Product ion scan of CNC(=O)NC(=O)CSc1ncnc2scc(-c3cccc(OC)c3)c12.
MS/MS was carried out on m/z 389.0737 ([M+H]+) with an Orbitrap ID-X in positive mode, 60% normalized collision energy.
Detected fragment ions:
180.9883, 62; 201.0357, 23; 226.0315, 60; 228.0470, 57; 239.0267, 76; 253.0422, 75; 254.0502, 73; 256.0111, 26; 257.9911, 30; 272.0063, 71; 273.0146, 48; 287.0303, 100
